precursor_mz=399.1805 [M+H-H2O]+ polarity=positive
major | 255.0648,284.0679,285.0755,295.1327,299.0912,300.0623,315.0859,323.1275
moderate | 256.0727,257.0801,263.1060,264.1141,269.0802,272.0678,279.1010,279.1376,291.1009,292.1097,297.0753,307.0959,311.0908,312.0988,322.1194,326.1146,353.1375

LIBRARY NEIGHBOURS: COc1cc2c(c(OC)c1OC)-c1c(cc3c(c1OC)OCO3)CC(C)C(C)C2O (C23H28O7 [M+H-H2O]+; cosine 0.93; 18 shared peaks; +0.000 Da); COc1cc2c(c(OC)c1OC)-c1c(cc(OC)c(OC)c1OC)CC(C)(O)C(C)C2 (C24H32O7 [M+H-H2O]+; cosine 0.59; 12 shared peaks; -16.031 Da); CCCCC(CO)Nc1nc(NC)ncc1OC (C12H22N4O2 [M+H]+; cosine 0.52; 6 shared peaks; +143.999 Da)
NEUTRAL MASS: 416.1835
CANDIDATE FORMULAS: C23H28O7 (+0.7 ppm), C14H25ClF4N8 (+2.7 ppm), C17H29F4N2O3P (-3.4 ppm), C9H25F5N10OS (-3.8 ppm); 70 CHNOPSFCl formulas within 5 ppm
FORMULA: C23H28O7
CLASS: Hydrolyzable tannins
NP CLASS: Shikimates and Phenylpropanoids; Lignans
NAME: Besigomsin
SMILES: COc1cc2c(c(OC)c1OC)-c1c(cc3c(c1OC)OCO3)CC(C)C(C)(O)C2
INSTRUMENT: Orbitrap ID-X
COLLISION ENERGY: NCE 60%
